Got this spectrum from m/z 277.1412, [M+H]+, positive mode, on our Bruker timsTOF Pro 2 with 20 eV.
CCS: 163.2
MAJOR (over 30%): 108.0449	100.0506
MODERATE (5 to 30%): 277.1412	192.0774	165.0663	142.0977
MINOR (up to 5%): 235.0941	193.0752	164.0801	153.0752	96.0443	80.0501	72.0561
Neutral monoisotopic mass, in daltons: 276.1335. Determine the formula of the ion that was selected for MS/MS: C12H17N6O2+. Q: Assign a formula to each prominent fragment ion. 165.0663 C8H9N2O2+, 108.0449 C6H6NO+, 80.0501 C5H6N+. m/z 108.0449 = C6H6NO+. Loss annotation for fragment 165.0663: C4H8N4. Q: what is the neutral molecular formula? C12H16N6O2. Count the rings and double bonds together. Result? 8. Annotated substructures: amide; pyridine. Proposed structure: CC(C)Oc1ncccc1CNC(=O)Cn1cnnn1.
